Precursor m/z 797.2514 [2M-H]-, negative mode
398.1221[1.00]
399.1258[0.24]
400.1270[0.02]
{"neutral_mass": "399.1291", "formula": "C17H17N7O5", "fragments": "398.1221 C17H16N7O5-", "instrument": "Bruker timsTOF Pro 2", "collision_energy": "20 eV", "ccs": "261.2"}
